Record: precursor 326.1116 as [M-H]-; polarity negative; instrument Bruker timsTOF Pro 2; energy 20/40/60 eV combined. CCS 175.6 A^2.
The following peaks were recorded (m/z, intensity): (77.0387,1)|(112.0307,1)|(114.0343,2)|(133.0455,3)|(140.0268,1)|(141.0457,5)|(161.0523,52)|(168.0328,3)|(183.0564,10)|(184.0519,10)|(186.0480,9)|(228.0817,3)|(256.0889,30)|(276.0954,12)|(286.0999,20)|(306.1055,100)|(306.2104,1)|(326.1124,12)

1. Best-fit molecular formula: C18H15F2N3O
2. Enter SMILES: O=C(NC(CF)c1ccccc1)c1c[nH]nc1-c1ccccc1F
